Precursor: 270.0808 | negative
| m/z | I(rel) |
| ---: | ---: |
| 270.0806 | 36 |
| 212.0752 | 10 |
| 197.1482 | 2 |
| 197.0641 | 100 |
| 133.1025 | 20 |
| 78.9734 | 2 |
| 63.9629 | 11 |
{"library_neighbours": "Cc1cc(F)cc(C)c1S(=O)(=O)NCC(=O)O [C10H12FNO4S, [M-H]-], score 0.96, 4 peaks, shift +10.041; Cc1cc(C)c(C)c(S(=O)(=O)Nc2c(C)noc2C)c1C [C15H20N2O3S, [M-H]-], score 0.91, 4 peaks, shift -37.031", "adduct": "[M-H]-", "neutral_mass": "271.0878", "formula": "C12H17NO4S", "fragments": "197.0641 C10H13O2S-; 133.1025 C10H13-; 63.9629 O2S-", "smiles": "Cc1cc(C)c(C)c(S(=O)(=O)NCC(=O)O)c1C", "instrument": "Bruker timsTOF Pro 2", "collision_energy": "20/40/60 eV combined", "ccs": "162.3"}
